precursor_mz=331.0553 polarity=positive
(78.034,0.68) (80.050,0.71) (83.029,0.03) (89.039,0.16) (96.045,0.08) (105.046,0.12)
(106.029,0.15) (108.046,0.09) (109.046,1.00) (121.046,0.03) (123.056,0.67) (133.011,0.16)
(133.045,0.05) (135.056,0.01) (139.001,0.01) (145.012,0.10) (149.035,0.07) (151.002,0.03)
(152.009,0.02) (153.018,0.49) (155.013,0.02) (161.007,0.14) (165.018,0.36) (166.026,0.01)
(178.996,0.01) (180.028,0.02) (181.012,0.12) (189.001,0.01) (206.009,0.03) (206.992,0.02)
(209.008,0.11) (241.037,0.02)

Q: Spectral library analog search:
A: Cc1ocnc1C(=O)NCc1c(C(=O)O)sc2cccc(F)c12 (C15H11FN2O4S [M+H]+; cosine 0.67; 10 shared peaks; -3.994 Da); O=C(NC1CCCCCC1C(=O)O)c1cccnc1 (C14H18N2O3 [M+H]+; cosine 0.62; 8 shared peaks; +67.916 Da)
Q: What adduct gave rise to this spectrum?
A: [M+H]+
Q: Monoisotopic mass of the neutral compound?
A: 330.0474
Q: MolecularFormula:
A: C16H11FN2O3S
Q: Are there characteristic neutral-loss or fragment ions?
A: 109.046 = fluorobenzyl
Q: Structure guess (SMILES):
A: c1ccc(F)c2c(CNC(=O)c3cccnc3)c(C(=O)O)sc12
Q: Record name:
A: 4-fluoro-3-{[(pyridin-3-yl)formamido]methyl}-1-benzothiophene-2-carboxylic acid
Q: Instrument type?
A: Bruker timsTOF Pro 2
Q: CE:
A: 60 eV
Q: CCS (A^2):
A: 178.8
